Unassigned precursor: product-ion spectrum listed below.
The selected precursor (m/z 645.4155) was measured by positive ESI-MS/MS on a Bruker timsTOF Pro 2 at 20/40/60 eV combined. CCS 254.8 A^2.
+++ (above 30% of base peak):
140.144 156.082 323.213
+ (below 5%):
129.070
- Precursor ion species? [2M+H]+
- Which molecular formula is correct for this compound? C21H26N2O
- Structure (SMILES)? O=C(CNc1cccc2ccccc12)N1CCCC2CCCCC21
